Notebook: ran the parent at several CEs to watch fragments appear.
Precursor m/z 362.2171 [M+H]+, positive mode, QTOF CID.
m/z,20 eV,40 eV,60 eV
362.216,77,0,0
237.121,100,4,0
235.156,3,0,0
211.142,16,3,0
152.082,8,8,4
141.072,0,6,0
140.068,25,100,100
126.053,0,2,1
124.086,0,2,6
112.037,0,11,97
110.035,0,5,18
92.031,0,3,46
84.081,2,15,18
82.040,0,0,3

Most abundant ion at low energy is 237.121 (C10H16F3N2O+); at high energy it is 140.068 (C5H9F3N+).
fragments	237.121 C10H16F3N2O+; 211.142 C9H18F3N2+; 140.068 C5H9F3N+; 112.037 C3H5F3N+; 110.035 C4H4N3O+; 92.031 C3H4F2N+; 84.081 C5H10N+
formula	C16H26F3N5O
smiles	C(N(CC)CC1CCN(C(=O)Nc2cnn(CCC)c2)C1)C(F)(F)F
